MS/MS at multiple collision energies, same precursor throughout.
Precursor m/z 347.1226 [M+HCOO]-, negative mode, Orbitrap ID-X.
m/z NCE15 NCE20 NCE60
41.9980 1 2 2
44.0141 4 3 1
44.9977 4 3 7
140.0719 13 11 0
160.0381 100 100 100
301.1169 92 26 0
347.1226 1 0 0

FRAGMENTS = 301.1169 C14H16F3N2O2-, 160.0381 C7H5F3N-, 140.0719 C7H10NO2-
FORMULA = C14H17F3N2O2
SMILES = N(CCC(O)C1CC1)C(=O)Nc1cccc(C(F)(F)F)c1
